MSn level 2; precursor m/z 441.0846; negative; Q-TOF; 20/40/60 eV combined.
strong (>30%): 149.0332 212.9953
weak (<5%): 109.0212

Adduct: [M+HCOO]-
Q: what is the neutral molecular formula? C17H15F3N4O2S
Assign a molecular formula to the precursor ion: C18H16F3N4O4S-
What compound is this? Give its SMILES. Cn1cc(S(=O)(=O)N2CC=C(c3ccc(C#N)cc3)CC2)c(C(F)(F)F)n1
